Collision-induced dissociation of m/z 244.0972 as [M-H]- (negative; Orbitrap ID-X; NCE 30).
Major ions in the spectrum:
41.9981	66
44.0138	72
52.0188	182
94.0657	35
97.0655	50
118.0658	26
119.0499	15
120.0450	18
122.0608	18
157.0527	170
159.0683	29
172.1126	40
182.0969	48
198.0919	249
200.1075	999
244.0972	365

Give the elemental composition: C14H15NO3
Annotation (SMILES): O=C(O)C1C2CCC(C2)N1C(=O)c1ccccc1
